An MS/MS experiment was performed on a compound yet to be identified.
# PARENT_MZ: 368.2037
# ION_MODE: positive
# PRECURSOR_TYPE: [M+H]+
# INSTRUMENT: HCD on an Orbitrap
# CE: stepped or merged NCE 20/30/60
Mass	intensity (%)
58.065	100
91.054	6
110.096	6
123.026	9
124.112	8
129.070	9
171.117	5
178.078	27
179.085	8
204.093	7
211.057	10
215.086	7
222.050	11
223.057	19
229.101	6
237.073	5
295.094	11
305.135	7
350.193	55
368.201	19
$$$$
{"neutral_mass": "367.1970", "fragments": "350.193 C23H28NS+, 223.057 C15H11S+, 222.050 C15H10S+, 211.057 C14H11S+, 178.078 C14H10+, 129.070 C10H9+, 123.026 C7H7S+, 58.065 C3H8N+", "diagnostic_ions": "58.065 = dimethyliminium", "formula": "C23H29NOS", "smiles": "CN(C)CC1CCCCC1C1(O)c2ccccc2CSc2ccccc21"}
